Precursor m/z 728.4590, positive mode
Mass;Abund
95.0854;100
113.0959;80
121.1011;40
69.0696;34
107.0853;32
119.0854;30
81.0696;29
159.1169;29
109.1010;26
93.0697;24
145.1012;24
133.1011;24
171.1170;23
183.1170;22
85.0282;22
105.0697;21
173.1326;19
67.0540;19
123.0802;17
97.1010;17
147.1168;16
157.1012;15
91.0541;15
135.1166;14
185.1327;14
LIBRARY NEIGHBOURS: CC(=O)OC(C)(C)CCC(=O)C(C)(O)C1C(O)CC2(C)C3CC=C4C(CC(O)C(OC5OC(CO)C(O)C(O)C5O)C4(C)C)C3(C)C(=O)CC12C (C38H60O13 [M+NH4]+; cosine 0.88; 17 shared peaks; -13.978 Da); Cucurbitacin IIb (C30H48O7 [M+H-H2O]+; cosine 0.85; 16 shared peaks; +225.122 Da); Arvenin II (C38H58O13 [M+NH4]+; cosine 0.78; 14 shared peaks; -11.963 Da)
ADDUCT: [M+NH4]+
NEUTRAL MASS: 710.4241
FORMULA: C38H62O12
FRAGMENTS: 121.1011 C9H13+, 113.0959 C7H13O+, 95.0854 C7H11+
SMILES: CC(=O)OC1CC2(C)C3CC=C4C(CC(OC5OC(CO)C(O)C(O)C5O)C(O)C4(C)C)C3(C)CCC2(C)C1C(C)(O)C(=O)CCC(C)(C)O
INSTRUMENT: Orbitrap ID-X
COLLISION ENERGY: 60% (normalized)
